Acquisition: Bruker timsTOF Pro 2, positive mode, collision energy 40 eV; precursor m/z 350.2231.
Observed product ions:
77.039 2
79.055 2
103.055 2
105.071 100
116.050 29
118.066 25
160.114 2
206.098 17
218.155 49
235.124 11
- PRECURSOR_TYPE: [M+H]+
- State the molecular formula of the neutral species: C22H27N3O
- SMILES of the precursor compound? c1cc(C#N)cc(CNCc2ccccc2CN2CC(C)OC(C)C2)c1
